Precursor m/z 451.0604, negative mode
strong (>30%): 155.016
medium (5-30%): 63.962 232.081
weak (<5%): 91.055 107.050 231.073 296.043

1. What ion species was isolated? [M-H]-
2. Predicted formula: C20H18F2N2O4S2
3. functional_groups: aniline nitrogen; sulfonamide; benzene ring; aryl fluoride
4. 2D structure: Cc1ccc(S(=O)(=O)Nc2cc(F)c(F)cc2NS(=O)(=O)c2ccc(C)cc2)cc1
5. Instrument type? Orbitrap ID-X
6. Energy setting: 45% (normalized)
